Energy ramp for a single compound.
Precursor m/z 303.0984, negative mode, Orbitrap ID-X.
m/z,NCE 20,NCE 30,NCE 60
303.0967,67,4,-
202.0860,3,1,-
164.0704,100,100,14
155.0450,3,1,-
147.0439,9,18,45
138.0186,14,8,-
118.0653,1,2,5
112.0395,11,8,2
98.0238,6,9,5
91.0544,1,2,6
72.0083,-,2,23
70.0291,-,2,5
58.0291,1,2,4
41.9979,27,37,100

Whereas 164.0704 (C9H10NO2-) is the most intense fragment under gentle conditions, 41.9979 (CNO-) prevails under harsh ones.
1. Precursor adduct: [M-H]-
2. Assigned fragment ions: 164.0704 C9H10NO2-, 147.0439 C9H7O2-, 138.0186 C6H4NO3-, 112.0395 C5H6NO2-, 72.0083 C2H2NO2-, 41.9979 CNO-
3. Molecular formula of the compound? C15H16N2O5
4. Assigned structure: O=C(CCc1cc(=O)[nH]o1)NC(Cc1ccccc1)C(=O)O
